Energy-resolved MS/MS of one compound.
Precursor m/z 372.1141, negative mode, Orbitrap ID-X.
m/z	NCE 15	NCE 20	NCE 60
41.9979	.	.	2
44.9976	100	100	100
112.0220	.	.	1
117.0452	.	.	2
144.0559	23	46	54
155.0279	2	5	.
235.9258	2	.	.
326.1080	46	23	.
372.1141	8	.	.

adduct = [M+HCOO]-
fragments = 326.1080 C16H16N5OS-
formula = C16H17N5OS
smiles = C(NC(=O)NCCn1cc(-c2ccncc2)cn1)c1cccs1
